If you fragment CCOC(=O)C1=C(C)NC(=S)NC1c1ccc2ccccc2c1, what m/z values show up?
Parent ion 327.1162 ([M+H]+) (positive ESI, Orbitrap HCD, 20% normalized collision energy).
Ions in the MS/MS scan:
77.0166 ... 48 "CH5N2S+" / 199.0537 ... 25 "C8H11N2O2S+" / 205.0651 ... 28 "C15H9O+" / 222.0917 ... 40 "C15H12NO+" /
223.0757 ... 37 "C15H11O2+" / 251.1070 ... 100 "C17H15O2+" / 268.1337 ... 28 "C17H18NO2+" / 327.1163 ... 56 "C18H19N2O2S+"
